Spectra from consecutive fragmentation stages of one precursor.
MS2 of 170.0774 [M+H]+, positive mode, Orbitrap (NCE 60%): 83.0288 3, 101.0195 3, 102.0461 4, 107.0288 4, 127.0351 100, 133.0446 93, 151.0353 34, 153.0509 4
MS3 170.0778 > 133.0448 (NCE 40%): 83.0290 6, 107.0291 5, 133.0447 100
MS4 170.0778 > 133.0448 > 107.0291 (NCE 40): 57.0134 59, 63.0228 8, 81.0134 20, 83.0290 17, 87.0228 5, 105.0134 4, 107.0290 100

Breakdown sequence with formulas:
C9H10F2N+ -(FH4N)-> C9H6F+ -(C2H2)-> C7H4F+
formula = C9H9F2N
smiles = NC1CC1c1ccc(F)c(F)c1
